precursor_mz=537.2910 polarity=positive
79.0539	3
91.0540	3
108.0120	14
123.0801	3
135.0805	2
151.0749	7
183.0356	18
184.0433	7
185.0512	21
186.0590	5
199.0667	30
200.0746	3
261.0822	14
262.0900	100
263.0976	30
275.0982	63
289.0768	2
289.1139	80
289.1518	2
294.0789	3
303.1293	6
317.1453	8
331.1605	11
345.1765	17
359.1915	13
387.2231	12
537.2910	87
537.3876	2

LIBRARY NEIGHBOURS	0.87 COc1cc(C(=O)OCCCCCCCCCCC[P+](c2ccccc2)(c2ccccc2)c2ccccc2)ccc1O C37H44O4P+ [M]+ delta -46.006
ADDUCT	[M]+
FORMULA	C36H42O2P+
GROUPS	ketone, benzene ring, long alkyl chain
SMILES	CC1=C(C)C(=O)C(CCCCCCCCCC[P+](c2ccccc2)(c2ccccc2)c2ccccc2)=CC1=O
NAME	SKQ-1 ion
INSTRUMENT	Orbitrap ID-X
COLLISION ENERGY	NCE 20/60 merged
